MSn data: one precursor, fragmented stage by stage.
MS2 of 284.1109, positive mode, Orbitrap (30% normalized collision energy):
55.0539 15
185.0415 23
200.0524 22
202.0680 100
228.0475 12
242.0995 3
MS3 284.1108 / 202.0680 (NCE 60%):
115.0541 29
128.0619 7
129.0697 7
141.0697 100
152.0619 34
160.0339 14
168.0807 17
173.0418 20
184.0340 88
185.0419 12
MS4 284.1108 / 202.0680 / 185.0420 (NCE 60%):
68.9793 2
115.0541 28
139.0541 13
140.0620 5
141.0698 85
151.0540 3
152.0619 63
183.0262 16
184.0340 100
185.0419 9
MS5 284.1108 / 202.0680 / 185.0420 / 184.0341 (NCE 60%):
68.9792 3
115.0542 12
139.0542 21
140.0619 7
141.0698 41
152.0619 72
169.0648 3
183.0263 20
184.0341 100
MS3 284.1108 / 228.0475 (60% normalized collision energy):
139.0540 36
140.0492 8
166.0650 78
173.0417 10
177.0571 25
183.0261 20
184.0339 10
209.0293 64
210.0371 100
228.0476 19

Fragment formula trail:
C17H18NOS+, minus C5H6O gives C12H12NS+, minus H3N gives C12H9S+, minus H gives C12H8S+
C17H18NOS+, minus C4H8 gives C13H10NOS+
By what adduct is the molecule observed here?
[M+H-H2O]+
Which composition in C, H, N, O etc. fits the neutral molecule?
C17H19NO2S
Structure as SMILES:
O=C(CC1CC1)NCC(O)c1ccc(-c2cccs2)cc1
